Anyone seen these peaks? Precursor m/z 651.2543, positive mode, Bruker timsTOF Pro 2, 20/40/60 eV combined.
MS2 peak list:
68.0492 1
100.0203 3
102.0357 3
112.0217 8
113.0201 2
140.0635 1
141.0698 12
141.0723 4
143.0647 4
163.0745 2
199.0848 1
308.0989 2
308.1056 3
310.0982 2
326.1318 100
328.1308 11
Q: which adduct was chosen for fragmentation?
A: [2M+H]+
Q: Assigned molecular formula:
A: C18H19N3OS
Q: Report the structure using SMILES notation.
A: N(Cc1ccc2ccccc2c1)C(=O)N(C)Cc1cnc(C)s1
